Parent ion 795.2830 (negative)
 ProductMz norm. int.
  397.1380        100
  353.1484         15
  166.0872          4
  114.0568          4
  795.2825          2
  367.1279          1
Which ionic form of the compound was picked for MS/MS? [2M-H]-
From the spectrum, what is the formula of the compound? C19H21F3N2O4
What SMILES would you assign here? CN1C(=O)CCC(C(=O)N2CCC(C(=O)O)C2)C1c1ccc(C(F)(F)F)cc1
What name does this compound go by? 1-{1-methyl-6-oxo-2-[4-(trifluoromethyl)phenyl]piperidine-3-carbonyl}pyrrolidine-3-carboxylic acid
MS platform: Bruker timsTOF Pro 2
Which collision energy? 20/40/60 eV combined
CCS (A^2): 268.8
